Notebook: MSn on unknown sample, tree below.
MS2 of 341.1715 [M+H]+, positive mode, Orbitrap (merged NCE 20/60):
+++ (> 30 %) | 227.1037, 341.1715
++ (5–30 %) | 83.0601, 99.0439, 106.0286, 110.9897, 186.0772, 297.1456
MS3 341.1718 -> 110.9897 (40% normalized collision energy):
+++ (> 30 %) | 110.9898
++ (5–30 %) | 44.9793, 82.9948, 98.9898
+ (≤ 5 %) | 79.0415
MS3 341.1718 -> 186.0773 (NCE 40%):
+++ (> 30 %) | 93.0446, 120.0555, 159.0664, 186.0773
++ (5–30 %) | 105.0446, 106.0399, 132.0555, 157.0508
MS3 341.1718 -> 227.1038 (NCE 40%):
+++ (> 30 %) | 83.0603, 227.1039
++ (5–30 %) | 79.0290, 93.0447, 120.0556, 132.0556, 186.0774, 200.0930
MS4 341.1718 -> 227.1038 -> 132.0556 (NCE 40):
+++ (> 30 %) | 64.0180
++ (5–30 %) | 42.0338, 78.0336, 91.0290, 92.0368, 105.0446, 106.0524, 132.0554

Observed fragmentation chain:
C17H21N6O2+ -(C8H13NO2)-> C9H8N5+
C17H21N6O2+ -(C6H10O2)-> C11H11N6+
formula: C17H20N6O2
smiles: Cc1nccn1-c1cc(N2CCC3(CC2)OCCO3)nc2ccnn12
